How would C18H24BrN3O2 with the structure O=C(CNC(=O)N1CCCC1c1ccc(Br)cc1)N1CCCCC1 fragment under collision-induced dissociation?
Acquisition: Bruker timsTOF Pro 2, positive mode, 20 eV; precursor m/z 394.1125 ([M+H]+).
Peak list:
70.065, 2
86.097, 49
143.118, 6
169.097, 22
226.023, 10
252.002, 15
281.028, 10
309.024, 100
394.112, 7
